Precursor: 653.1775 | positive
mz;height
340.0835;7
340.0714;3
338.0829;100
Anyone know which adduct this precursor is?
[2M+Na]+
Molecular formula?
C14H18FNO4S
Instrument:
Bruker timsTOF Pro 2
Which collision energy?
stepped 20/40/60 eV
CCS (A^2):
236.2
